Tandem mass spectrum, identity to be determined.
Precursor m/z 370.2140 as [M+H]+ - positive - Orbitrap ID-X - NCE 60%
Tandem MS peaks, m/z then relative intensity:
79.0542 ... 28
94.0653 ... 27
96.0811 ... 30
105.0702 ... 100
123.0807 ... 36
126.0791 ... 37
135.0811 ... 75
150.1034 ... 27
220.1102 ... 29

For [M+H]+ the neutral molecule weighs 370.2140 - 1.0073 = 369.2067.
Exam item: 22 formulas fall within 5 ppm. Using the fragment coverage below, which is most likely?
C19H32NO4P -0.5 ppm, 83%
C18H28FN3O4 +0.9 ppm, 100%
C14H27N9OS +2.2 ppm, 100%
C21H27N3O3 +4.0 ppm, 100%
Parsimony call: C21H27N3O3 (+4.0 ppm, RDBE 10) beats C18H28FN3O4, which covers the fragments equally but needs more heteroatom kinds.
So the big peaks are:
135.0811 C9H11O+, loss of C12H17N3O2
126.0791 C6H10N2O+, loss of C15H18NO2
123.0807 C8H11O+, loss of C13H17N3O2
105.0702 C8H9+, loss of C13H19N3O3
96.0811 C6H10N+, loss of C15H18N2O3
Identified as O(CC(=O)N1CCC2CCC21c1nnc(C(C)C)o1)c1cc(C)ccc1C (molecular formula C21H27N3O3).
